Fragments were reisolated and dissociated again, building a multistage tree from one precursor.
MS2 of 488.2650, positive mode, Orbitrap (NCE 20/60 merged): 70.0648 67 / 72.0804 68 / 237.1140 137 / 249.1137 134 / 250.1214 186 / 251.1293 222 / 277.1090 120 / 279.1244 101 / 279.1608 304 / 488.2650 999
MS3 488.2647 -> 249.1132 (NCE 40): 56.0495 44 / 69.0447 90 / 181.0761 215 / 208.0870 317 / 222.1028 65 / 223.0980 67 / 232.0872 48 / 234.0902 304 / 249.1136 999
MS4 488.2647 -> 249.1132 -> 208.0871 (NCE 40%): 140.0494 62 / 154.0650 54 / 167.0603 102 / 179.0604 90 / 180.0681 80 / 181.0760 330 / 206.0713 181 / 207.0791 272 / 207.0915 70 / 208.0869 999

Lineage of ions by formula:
C28H34N5O3+ -(C13H21NO3)-> C15H13N4+ -(C2H3N)-> C13H10N3+
ADDUCT	[M+H]+
FORMULA	C28H33N5O3
SMILES	CCN(CC)c1ncnc2c(-c3ccccc3)cn(CC(=O)NCCc3ccc(OC)c(OC)c3)c12
